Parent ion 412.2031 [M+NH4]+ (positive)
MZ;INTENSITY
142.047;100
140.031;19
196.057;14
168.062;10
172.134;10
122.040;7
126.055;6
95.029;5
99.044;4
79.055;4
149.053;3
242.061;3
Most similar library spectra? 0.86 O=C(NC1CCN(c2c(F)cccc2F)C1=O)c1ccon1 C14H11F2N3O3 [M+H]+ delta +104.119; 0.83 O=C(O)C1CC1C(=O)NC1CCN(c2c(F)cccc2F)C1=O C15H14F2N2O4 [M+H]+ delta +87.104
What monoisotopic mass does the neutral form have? 394.1704
Assigned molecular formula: C20H24F2N2O4
Write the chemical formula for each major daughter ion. 196.057 C10H8F2NO+; 172.134 C9H18NO2+; 168.062 C9H8F2N+; 142.047 C7H6F2N+; 140.031 C7H4F2N+; 126.055 C6H8NO2+; 122.040 C7H5FN+; 95.029 C6H4F+
Calculate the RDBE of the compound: 9
Output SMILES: O=C(C1CC(=O)N(c2c(F)cccc2F)C1)N1CCOCC2(CCOCC2)C1
Any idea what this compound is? 1-(2,6-difluorophenyl)-4-{3,8-dioxa-11-azaspiro[5.6]dodecane-11-carbonyl}pyrrolidin-2-one
Instrument: Bruker timsTOF Pro 2
Energy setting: 60 eV
Collision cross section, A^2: 282.5
